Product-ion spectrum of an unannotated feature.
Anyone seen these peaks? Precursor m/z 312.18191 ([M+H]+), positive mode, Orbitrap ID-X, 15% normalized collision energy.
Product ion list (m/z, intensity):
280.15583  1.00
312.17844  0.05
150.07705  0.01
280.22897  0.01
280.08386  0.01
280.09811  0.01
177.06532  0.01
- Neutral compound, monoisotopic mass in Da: 311.1746
- What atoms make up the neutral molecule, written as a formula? C17H21N5O
- Anyone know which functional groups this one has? methoxy; benzene ring; imidazole; pyrimidine
- Structure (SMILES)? CCC(CNc1ncnc2c1ncn2C)(OC)c1ccccc1
